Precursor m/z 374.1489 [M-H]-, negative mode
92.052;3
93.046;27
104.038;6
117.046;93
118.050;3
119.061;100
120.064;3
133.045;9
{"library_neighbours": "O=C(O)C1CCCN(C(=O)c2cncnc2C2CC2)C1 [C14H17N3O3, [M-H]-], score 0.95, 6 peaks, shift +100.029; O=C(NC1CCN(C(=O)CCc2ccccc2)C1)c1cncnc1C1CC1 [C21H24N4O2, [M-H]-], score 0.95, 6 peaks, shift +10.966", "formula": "C20H20F3N3O", "fragments": "119.061 C7H7N2-; 117.046 C7H5N2-; 93.046 C5H5N2-", "name": "4-cyclopropyl-N-{2-[2-(trifluoromethyl)phenyl]cyclopentyl}pyrimidine-5-carboxamide", "smiles": "O=C(NC1CCCC1c1ccccc1C(F)(F)F)c1cncnc1C1CC1", "instrument": "Bruker timsTOF Pro 2", "collision_energy": "60 eV", "ccs": "184.6"}
